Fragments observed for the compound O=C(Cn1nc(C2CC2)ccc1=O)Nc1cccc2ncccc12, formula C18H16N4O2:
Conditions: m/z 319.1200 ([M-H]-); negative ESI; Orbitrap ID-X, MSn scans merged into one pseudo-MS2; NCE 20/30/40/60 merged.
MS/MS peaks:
high, >30%: 121.0534 [C7H7NO-]	149.0712	120.0456 [C7H6NO-]
mid, 5-30%: 122.0612	319.1190 [C18H15N4O2-]	107.0378 [C6H5NO-]	41.9984 [CNO-]	94.0299 [C5H4NO-]	66.0349
low, <5%: 92.0507	52.0192
